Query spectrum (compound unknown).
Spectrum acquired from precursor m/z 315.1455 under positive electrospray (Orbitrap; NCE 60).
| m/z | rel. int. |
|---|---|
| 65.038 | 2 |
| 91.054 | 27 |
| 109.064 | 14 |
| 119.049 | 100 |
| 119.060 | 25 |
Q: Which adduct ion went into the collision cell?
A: [M+H]+
Q: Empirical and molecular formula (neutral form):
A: C16H18N4O3
Q: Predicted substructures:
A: amide, methoxy, benzene ring
Q: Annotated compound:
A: N-(2-METHOXYETHYL)-3-(4-METHYLBENZAMIDO)PYRAZINE-2-CARBOXAMIDE
Q: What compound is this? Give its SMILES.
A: COCCNC(=O)c1nccnc1NC(=O)c1ccc(C)cc1
